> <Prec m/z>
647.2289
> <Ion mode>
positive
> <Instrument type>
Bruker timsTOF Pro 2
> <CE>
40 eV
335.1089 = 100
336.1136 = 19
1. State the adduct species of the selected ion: [2M+Na]+
2. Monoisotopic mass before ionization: 312.1198
3. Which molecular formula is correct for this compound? C14H15F3N4O
4. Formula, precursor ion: C28H30F6N8NaO2+
